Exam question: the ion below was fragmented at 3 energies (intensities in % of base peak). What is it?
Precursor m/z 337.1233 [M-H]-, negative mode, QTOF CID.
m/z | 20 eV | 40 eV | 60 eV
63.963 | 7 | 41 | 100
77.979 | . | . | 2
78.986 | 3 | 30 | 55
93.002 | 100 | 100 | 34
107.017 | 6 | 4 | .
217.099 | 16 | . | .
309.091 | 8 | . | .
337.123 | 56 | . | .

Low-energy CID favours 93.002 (C2H5O2S-), whereas high-energy CID favours 63.963 (O2S-).
- Molecular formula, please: C16H22N2O4S
- Proposed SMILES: CCS(=O)(=O)CCNC(=O)c1ccc(N2CCCCC2=O)cc1
